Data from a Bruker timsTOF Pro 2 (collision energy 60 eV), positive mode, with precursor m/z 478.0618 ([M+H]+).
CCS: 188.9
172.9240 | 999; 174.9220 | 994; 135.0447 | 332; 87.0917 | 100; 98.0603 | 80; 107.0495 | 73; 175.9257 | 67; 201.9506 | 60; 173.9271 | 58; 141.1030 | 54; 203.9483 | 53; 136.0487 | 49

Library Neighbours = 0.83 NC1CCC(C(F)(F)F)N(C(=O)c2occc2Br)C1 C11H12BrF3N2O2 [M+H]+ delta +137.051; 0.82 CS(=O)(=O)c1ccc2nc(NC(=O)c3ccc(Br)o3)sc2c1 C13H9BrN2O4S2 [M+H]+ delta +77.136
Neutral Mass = 477.0535
Formula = C20H20BrN3O6
Groups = amide, benzene ring, piperazine, furan, aryl bromide
Smiles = O=C(NCC(=O)N1CCN(C(=O)C2COc3ccccc3O2)CC1)c1ccc(Br)o1
